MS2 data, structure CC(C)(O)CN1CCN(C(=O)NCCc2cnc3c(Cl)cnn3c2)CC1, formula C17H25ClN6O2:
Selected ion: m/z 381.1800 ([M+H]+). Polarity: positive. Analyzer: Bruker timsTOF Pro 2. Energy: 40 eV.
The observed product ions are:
DOMINANT [30-100%]: 141.1393 [C8H17N2+]; 159.1498 [C8H19N2O+]
INTERMEDIATE [5-30%]: 98.0970 [C6H12N+]; 112.1127 [C7H14N+]
MINOR [0-5%]: 84.0691 [C4H8N2+]; 85.0770 [C4H9N2+]; 86.0972 [C5H12N+]; 167.1184 [C9H15N2O+]
Collision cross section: 180.9
